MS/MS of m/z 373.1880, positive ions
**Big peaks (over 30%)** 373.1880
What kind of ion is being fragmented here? [M+H]+
Formulas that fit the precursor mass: C13H30Cl2N6O2 (0.0 ppm), C20H20N8 (-1.0 ppm), C22H23F3N2 (-1.6 ppm), C17H26F2N4OS (+3.2 ppm); 36 CHNOPSFCl formulas within 5 ppm
Based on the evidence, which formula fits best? C20H20N8
Which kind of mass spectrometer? Orbitrap ID-X
Which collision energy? NCE 20
